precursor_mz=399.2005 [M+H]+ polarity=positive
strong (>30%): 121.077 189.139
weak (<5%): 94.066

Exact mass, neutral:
398.1930
Candidate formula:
C19H25F3N4O2
Give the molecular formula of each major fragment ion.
189.139 C12H17N2+; 121.077 C7H9N2+
Compound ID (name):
N-(2-cyclopentyl-4,5,6,7-tetrahydro-2H-indazol-7-yl)-5-oxo-1-(2,2,2-trifluoroethyl)pyrrolidine-3-carboxamide
Output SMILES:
O=C(NC1CCCc2cn(C3CCCC3)nc21)C1CC(=O)N(CC(F)(F)F)C1
MS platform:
Bruker timsTOF Pro 2
Collision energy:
40 eV
CCS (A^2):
187.3
